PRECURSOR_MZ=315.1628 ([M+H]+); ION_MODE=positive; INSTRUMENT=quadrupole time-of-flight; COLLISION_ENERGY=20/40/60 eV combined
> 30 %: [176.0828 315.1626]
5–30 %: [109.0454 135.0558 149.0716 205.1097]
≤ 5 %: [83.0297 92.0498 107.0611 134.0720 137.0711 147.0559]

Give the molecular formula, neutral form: C17H19FN4O. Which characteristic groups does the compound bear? tertiary amine; benzene ring; furan; pyrimidine; aryl fluoride. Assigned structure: Cc1oc2nc(CN(C)Cc3cccc(F)c3)nc(N)c2c1C. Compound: 2-({[(3-fluorophenyl)methyl](methyl)amino}methyl)-5,6-dimethylfuro[2,3-d]pyrimidin-4-amine.
